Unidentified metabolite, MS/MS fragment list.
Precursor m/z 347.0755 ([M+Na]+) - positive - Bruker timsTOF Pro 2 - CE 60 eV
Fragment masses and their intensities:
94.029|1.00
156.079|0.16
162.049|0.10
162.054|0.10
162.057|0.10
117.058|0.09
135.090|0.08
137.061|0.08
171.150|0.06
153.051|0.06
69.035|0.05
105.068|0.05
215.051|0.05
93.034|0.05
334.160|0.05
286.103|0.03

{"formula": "C16H12N4O4", "groups": "pyridine, furan", "name": "4-{[2-(furan-2-yl)-5-methyl-1,3-oxazol-4-yl]methyl}-3-(pyridin-2-yl)-4,5-dihydro-1,2,4-oxadiazol-5-one", "smiles": "Cc1oc(-c2ccco2)nc1Cn1c(-c2ccccn2)noc1=O"}
